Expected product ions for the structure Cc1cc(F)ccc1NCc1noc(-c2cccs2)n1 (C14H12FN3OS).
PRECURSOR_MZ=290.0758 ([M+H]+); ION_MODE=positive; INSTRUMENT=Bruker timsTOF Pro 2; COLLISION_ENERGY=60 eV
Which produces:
>30% | 110.990
5-30% | 82.995 [C4H3S+], 109.045 [C7H6F+], 112.986, 137.051, 164.062 [C8H7FN3+]
<5% | 83.030, 121.033 [C7H4FN+], 136.056 [C8H7FN+], 147.035
Ion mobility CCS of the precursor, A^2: 163.8
